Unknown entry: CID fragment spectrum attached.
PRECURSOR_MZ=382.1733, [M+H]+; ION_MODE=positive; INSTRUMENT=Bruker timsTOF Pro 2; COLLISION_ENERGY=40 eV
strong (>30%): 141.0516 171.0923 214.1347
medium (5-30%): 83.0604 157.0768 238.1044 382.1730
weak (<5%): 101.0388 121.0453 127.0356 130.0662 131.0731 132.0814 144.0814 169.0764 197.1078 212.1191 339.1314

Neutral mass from [M+H]+: 382.1733 - 1.0073 = 381.1660 Da.
formula_candidates=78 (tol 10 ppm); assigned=C22H21F2N3O; error=+2.0 ppm; rdbe=13
Diagnostic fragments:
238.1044 C13H14F2NO+, loss of C9H8N2
169.0764 C11H9N2+, loss of C11H13F2NO
141.0516 C8H7F2+, loss of C14H15N3O
127.0356 C7H5F2+, loss of C15H17N3O
83.0604 C4H7N2+, loss of C18H15F2NO
Structure: O=C(CCc1cccc(F)c1F)N1CCN(c2cncc3ccccc23)CC1 (C22H21F2N3O).
